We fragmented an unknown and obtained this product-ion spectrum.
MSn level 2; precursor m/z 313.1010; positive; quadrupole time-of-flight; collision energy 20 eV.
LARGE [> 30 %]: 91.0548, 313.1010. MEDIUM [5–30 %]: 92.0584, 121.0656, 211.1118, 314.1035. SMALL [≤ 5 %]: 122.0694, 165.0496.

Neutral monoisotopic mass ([M+H]+): 313.1010 - 1.0073 = 312.0937 Da
Taking C17H16N2O2S from the 56 candidates at 10 ppm (+1.5 ppm error, RDBE 11).
Candidate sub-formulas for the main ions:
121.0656 C8H9O+, loss of C9H8N2OS
91.0548 C7H7+, loss of C10H10N2O2S; benzyl/tropylium
Compound: COc1ccccc1Cc1nnc(SCc2ccccc2)o1; Formula: C17H16N2O2S
